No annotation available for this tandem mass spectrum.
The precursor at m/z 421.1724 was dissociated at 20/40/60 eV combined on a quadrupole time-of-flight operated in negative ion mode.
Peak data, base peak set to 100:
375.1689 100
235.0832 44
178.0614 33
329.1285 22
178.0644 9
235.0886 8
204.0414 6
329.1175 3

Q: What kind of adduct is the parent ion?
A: [M+HCOO]-
Q: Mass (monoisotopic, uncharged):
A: 376.1747
Q: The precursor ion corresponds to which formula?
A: C19H25N4O7-
Q: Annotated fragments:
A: 375.1689 C18H23N4O5-, 235.0832 C10H11N4O3-, 178.0614 C8H8N3O2-
Q: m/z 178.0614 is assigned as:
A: C8H8N3O2-
Q: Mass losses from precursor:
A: CH2O2 (formic acid from the adduct) to 375.1689
Q: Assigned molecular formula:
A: C18H24N4O5
Q: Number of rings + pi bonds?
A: 9
Q: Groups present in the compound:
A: ester; amide; tertiary amine; benzene ring; piperidine
Q: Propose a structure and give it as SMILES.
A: CCOC(=O)C1CCCN(CC(=O)Nc2cc(C(N)=O)cc(C(N)=O)c2)C1
